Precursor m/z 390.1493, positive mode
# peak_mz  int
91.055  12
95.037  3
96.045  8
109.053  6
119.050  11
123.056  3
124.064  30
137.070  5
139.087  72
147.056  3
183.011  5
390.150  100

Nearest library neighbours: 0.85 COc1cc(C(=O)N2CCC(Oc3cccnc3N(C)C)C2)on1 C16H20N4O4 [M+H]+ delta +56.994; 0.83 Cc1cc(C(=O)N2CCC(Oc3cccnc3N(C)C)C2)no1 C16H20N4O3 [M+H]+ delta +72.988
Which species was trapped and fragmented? [M+H]+
Mass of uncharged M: 389.1409
Formulas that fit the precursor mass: C19H23N3O4S (+2.8 ppm), C17H26ClFN3O2P (-3.8 ppm), C18H26Cl2FN3O (-4.3 ppm), C12H24FN3O10 (-6.5 ppm), C17H23N7S2 (-9.3 ppm); 109 CHNOPSFCl formulas within 10 ppm
Chemical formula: C19H23N3O4S
Label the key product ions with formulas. 183.011 C8H7O3S+; 139.087 C7H11N2O+; 137.070 C7H9N2O+; 124.064 C6H8N2O+; 119.050 C8H7O+; 109.053 C6H7NO+; 96.045 C5H6NO+; 91.055 C7H7+
Any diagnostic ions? 91.055 = benzyl/tropylium
Functional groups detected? sulfonamide, benzene ring, pyridine, pyrrolidine
Any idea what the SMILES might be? C1(Oc2cccnc2N(C)C)CCN(S(=O)(=O)c2ccc3c(c2)COC3)C1
MS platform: Bruker timsTOF Pro 2
CE: 20/40/60 eV combined
Collision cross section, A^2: 190.7
